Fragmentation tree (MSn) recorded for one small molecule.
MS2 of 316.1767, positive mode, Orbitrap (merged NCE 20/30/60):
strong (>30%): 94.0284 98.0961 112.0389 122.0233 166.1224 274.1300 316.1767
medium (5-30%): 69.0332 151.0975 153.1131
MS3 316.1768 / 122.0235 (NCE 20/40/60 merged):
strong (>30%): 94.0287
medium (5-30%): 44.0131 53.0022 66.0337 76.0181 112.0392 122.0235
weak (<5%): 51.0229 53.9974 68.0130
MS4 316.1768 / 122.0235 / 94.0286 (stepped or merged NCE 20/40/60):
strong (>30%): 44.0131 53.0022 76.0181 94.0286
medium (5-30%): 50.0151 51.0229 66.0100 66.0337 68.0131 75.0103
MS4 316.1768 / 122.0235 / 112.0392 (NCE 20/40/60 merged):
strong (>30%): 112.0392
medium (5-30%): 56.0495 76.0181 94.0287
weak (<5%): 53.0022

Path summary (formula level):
C16H22N5O2+, minus C10H18N4 gives C6H4NO2+, minus CO gives C5H4NO+
adduct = [M+H]+
formula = C16H21N5O2
smiles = CC(C)n1cnnc1C1CCN(C(=O)c2cncc(O)c2)CC1
